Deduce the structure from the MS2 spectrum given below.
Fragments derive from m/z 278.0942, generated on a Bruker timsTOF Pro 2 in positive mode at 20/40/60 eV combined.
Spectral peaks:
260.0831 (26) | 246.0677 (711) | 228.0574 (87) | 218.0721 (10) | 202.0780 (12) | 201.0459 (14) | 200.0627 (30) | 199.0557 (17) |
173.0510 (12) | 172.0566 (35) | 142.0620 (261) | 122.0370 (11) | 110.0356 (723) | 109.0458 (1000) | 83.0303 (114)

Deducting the [M+H]+ adduct from the precursor gives 278.0942 - 1.0073 = 277.0869 Da.
Formula: C13H12FN3O3, +2.4 ppm, RDBE 9 (one of 33 candidates at 10 ppm).
Interpretation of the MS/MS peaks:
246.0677 C12H9FN3O2+, loss of methanol (CH4O)
228.0574 C12H7FN3O+, loss of CH6O2
109.0458 C7H6F+, loss of C6H7N3O3; fluorobenzyl
These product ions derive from COC(=O)c1n[nH]cc1NC(=O)Cc1cccc(F)c1, molecular formula C13H12FN3O3.
